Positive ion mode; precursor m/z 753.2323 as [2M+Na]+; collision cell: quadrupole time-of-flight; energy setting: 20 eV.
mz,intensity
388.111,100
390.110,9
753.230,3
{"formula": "C17H20FN3O3S"}
